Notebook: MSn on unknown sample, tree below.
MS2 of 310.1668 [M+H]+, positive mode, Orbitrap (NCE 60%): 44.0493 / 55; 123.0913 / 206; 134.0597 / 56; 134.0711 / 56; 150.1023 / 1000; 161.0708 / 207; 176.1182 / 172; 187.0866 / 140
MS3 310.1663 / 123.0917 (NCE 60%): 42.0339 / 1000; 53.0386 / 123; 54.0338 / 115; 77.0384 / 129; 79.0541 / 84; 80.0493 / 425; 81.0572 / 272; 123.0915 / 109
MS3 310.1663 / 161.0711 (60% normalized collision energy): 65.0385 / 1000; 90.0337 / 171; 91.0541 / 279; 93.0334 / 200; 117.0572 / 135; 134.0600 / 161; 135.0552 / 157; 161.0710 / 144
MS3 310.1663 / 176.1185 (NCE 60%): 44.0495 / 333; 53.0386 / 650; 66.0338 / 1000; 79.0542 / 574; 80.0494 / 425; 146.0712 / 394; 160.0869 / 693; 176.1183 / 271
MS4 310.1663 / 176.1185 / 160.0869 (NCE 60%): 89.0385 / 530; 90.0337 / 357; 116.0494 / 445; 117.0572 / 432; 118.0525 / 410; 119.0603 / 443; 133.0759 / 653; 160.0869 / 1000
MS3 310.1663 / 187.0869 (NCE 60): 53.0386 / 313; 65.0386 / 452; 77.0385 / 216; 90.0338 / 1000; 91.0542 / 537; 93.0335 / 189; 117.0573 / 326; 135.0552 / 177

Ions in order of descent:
C17H20N5O+, minus C8H11N3 gives C9H9N2O+
C17H20N5O+, minus C7H6N2O gives C10H14N3+, minus CH4 gives C9H10N3+
C17H20N5O+, minus C6H9N3 gives C11H11N2O+
Neutral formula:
C17H19N5O
Give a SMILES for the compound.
C1CN(c2nc3ccccc3o2)CCN1c1ncnc(C)c1C
Best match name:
2-[4-(5,6-Dimethylpyrimidin-4-yl)piperazin-1-yl]-1,3-benzoxazole
